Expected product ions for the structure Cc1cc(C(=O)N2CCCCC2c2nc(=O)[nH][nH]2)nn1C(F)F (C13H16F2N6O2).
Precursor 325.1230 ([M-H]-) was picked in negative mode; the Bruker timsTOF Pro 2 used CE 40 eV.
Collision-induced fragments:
high (over 30%): 124.0511 [C5H6N3O-] 150.0674 [C7H8N3O-] 167.0932 [C7H11N4O-] 275.1273 [C12H15N6O2-] | mid (5 to 30%): 81.0461 [C4H5N2-] 91.0297 [C5H3N2-] 190.0977 [C10H12N3O-] 193.0724 [C8H9N4O2-] 204.1144 [C11H14N3O-] 219.1254 247.1201 | low (up to 5%): 325.1244 [C13H15F2N6O2-]
Ion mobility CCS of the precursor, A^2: 178.4
